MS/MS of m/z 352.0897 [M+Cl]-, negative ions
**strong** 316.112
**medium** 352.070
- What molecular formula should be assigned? C16H19N3O2S
- Which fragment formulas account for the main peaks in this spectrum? 316.112 C16H18N3O2S-
- Which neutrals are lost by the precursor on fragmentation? ClH (hydrogen chloride) to 316.112
- Tentative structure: CC(=O)N1CCC(C(=O)Nc2nc3c(C)cccc3s2)CC1
- Which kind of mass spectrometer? Orbitrap ID-X
- Collision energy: NCE 20
